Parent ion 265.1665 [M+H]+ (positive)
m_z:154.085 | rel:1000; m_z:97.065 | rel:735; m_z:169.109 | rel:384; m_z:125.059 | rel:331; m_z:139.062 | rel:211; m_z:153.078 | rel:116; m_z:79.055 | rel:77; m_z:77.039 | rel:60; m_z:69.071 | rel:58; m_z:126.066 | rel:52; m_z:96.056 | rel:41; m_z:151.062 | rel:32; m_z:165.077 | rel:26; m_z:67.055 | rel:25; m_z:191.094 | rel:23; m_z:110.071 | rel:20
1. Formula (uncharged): C13H20N4O2
2. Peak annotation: 169.109 C7H13N4O+, 153.078 C6H9N4O+, 97.065 C6H9O+, 79.055 C6H7+, 77.039 C6H5+
3. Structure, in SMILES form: C1(C(=O)Nc2c(OC)ncnc2N(C)C)CC1(C)C
4. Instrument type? Bruker timsTOF Pro 2
5. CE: 40 eV
6. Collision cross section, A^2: 162.3
